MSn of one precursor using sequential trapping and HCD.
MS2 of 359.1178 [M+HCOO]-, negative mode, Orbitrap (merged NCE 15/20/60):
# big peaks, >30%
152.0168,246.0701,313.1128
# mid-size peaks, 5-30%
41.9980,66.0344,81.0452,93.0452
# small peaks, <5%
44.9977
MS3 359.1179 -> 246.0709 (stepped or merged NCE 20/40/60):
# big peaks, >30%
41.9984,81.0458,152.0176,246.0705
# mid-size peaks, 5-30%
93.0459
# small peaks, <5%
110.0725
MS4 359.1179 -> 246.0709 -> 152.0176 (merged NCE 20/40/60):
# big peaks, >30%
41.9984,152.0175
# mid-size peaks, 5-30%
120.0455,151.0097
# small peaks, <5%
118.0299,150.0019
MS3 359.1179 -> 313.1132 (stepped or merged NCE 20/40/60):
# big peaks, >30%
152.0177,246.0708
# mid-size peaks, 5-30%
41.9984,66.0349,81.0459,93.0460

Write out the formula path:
C17H19N4O3S- -(C5H7NO2)-> C12H12N3OS- -(C5H6N2)-> C7H6NOS-
C17H19N4O3S- -(CH2O2)-> C16H17N4OS-
{"formula": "C16H18N4OS", "smiles": "O=C(CC(c1ccsc1)n1cccc1)NCCc1cnc[nH]1"}
